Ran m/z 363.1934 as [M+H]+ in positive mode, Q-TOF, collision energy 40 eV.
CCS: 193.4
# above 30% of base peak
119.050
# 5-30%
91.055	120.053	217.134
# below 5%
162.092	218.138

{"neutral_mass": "362.1855", "precursor_ion": "C20H23N6O+", "fragments": "217.134 C13H17N2O+, 119.050 C8H7O+, 91.055 C7H7+", "formula": "C20H22N6O", "rdbe": "13", "groups": "amide; tertiary amine; benzene ring; piperazine", "smiles": "N1(Cc2nnnn2-c2ccccc2)CCN(C(=O)c2ccc(C)cc2)CC1", "name": "1-(4-methylbenzoyl)-4-[(1-phenyl-1H-1,2,3,4-tetrazol-5-yl)methyl]piperazine"}
